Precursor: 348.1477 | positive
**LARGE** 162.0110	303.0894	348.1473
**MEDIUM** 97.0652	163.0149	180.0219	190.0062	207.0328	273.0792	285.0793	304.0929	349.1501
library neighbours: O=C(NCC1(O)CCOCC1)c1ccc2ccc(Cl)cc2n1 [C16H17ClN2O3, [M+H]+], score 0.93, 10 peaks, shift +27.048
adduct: [M+H]+
formula: C18H22ClN3O2
groups: amide, tertiary amine, benzene ring, pyridine, aryl chloride
name: 7-chloro-N-{[4-(dimethylamino)oxan-4-yl]methyl}quinoline-2-carboxamide
smiles: CN(C)C1(CNC(=O)c2ccc3ccc(Cl)cc3n2)CCOCC1
instrument: Bruker timsTOF Pro 2
collision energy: stepped 20/40/60 eV
ccs: 185.5
